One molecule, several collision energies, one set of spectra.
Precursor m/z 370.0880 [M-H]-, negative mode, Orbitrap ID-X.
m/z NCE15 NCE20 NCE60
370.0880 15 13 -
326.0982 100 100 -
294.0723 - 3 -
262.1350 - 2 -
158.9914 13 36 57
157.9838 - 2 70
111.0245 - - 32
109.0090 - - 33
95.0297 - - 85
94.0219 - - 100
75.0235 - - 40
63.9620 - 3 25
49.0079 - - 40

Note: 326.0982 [C14H17FN3O3S-] is the top peak at low CE, replaced by 94.0219 [C6H3F-] once the energy is high.
{"formula": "C15H18FN3O5S", "smiles": "COCCn1nc(C)c(NS(=O)(=O)c2ccc(C(=O)O)c(F)c2)c1C"}
